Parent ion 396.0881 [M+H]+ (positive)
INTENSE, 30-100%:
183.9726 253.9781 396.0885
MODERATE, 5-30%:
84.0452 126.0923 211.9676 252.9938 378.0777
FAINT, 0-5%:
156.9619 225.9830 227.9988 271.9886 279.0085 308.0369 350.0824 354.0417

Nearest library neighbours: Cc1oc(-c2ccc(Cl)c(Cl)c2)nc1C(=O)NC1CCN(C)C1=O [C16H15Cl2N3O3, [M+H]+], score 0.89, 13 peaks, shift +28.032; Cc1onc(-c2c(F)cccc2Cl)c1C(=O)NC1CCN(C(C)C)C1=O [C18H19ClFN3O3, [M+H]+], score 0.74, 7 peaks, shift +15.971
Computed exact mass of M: 395.0803
Determine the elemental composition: C18H19Cl2N3O3
What's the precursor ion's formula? C18H20Cl2N3O3+
Anyone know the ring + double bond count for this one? 10
Structure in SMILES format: Cc1oc(-c2ccc(Cl)c(Cl)c2)nc1C(=O)NC1CCN(C(C)C)C1=O
Proposed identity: 2-(3,4-dichlorophenyl)-5-methyl-N-[2-oxo-1-(propan-2-yl)pyrrolidin-3-yl]-1,3-oxazole-4-carboxamide
Which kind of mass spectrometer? Bruker timsTOF Pro 2
Energy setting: stepped 20/40/60 eV
CCS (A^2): 199.4
